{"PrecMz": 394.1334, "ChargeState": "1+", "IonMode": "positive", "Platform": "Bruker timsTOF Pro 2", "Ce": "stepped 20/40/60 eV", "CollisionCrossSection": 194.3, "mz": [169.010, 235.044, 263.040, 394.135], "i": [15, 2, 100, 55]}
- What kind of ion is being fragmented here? [M+H]+
- Proposed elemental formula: C19H21ClFN3O3
- Precursor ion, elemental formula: C19H22ClFN3O3+
- Molecular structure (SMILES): COC1CN(C(=O)c2nn(-c3cccc(Cl)c3F)c3c2CCC3)CC1OC
